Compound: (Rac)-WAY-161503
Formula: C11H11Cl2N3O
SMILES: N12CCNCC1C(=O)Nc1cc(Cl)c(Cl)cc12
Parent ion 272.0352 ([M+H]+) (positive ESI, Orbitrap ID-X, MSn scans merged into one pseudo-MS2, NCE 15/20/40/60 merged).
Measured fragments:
ABUNDANT:
272.0353 [C11H12Cl2N3O+]; 58.0650 [C3H8N+]
LESS ABUNDANT:
244.0404 [C10H12Cl2N3+]; 200.9982 [C8H7Cl2N2+]; 199.9903; 198.9824 [C8H5Cl2N2+]; 188.9982 [C7H7Cl2N2+]; 186.9825 [C7H5Cl2N2+]; 56.0494 [C3H6N+]
LOW ABUNDANCE:
215.0140 [C9H9Cl2N2+]; 208.0401; 180.0450 [C9H9ClN2+]; 179.0372 [C9H8ClN2+]; 171.9716 [C7H4Cl2N+]; 166.0293; 44.0494 [C2H6N+]
